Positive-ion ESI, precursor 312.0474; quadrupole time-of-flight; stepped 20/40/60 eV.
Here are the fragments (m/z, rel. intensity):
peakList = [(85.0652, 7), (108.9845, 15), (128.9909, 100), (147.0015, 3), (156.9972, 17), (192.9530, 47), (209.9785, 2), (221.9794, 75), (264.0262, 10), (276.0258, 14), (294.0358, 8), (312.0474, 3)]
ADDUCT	[M+H]+
FORMULA	C11H15ClFNO4S
SMILES	CC(CO)(CO)CNS(=O)(=O)c1cc(F)cc(Cl)c1
NAME	2-[(3-chloro-5-fluorobenzenesulfonamido)methyl]-2-methylpropane-1,3-diol
